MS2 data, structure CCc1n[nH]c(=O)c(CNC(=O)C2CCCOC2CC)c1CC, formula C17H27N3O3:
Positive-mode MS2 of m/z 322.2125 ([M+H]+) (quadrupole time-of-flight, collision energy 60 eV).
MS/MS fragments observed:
Ion m/z	Rel. Int.	assignment
65.0384	8	C5H5+
67.0538	25	C5H7+
71.0488	32	C4H7O+
77.0386	7	C6H5+
80.0492	7	C5H6N+
81.0443	6
82.0648	20	C5H8N+
92.0495	19	C6H6N+
94.0653	21	C6H8N+
95.0493	18	C6H7O+
95.0599	8	C5H7N2+
95.0849	7	C7H11+
109.0765	52	C6H9N2+
110.0603	6	C6H8NO+
113.0968	6	C7H13O+
122.0840	6	C7H10N2+
137.0714	10	C7H9N2O+
137.1080	100	C8H13N2+
149.0700	11	C8H9N2O+
165.1022	68	C9H13N2O+
Collision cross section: 177.5
